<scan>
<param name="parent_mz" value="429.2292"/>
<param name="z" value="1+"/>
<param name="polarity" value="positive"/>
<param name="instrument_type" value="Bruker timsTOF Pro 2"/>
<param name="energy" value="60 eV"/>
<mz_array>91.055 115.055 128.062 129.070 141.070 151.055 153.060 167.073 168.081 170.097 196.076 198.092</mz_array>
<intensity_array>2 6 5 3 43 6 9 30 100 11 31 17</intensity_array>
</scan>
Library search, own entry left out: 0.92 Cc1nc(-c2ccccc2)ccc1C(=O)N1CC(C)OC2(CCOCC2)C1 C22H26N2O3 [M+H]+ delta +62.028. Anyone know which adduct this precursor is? [M+H]+. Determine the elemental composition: C26H28N4O2. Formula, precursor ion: C26H29N4O2+. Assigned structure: Cc1nc(-c2ccccc2)ccc1C(=O)N1CCN(CC(=O)NCc2ccccc2)CC1.
